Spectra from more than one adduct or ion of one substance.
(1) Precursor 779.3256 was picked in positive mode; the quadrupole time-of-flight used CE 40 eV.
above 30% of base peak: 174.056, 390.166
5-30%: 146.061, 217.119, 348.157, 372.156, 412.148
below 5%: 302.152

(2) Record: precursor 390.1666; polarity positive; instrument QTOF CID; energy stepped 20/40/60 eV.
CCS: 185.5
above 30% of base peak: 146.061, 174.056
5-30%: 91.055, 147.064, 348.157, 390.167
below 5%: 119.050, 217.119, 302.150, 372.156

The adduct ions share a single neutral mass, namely 389.1592 from 779.3256 as [2M+H]+, 389.1593 from 390.1666 as [M+H]+.
Formula: C19H23N3O6
Which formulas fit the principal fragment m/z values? from the [M+H]+ precursor, 348.157 C17H22N3O5+, 217.119 C9H17N2O4+, 174.056 C10H8NO2+, 146.061 C9H8NO+, 91.055 C7H7+
Please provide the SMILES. CC(=O)N(CC(=O)O)CC1CN(C(=O)CN2Cc3ccccc3C2=O)CCO1
